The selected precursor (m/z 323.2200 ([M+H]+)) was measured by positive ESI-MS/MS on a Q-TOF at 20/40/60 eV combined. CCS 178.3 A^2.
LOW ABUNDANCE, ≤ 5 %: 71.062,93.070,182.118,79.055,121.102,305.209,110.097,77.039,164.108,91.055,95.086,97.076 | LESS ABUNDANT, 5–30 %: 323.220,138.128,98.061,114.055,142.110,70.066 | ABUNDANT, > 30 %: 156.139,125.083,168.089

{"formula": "C15H26N6O2", "smiles": "CN(C)c1nnc(CNC(=O)N2CCCC2C2CCCC2O)[nH]1"}
